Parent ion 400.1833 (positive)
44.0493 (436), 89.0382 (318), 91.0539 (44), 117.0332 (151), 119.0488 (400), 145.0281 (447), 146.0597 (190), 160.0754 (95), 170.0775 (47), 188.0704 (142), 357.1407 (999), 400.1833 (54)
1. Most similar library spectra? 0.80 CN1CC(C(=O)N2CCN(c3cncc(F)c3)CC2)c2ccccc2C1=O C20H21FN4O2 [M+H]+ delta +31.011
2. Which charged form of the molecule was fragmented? [M+H]+
3. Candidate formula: C22H23F2N3O2
4. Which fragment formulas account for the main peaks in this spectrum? 357.1407 C20H19F2N2O2+; 145.0281 C9H5O2+; 119.0488 C8H7O+; 89.0382 C7H5+; 44.0493 C2H6N+
5. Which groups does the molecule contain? amide; lactam; aniline nitrogen; benzene ring; aryl fluoride
6. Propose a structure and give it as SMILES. c1cccc2c1C(C(=O)N1CCCN(c3ccc(F)c(F)c3)CC1)CN(C)C2=O
7. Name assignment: 4-[4-(3,4-difluorophenyl)-1,4-diazepane-1-carbonyl]-2-methyl-1,2,3,4-tetrahydroisoquinolin-1-one
8. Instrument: Orbitrap ID-X
9. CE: merged NCE 20/60
